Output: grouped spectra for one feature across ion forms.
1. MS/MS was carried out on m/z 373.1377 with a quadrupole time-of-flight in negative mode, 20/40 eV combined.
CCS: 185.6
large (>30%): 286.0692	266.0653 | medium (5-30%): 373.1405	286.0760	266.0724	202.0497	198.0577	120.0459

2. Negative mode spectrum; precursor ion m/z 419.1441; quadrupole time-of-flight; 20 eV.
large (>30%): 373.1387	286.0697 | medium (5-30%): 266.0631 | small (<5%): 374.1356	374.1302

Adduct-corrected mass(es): 374.1450 from 373.1377 as [M-H]-, 374.1459 from 419.1441 as [M+HCOO]-.
{"formula": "C17H21F3N2O4", "fragments": "from the [M-H]- precursor, 286.0692 C13H11F3NO3-, 202.0497 C9H7F3NO-, 120.0459 C7H6NO-", "smiles": "O=C(CCC(=O)N1CCOCC1)NCc1cccc(OCC(F)(F)F)c1"}
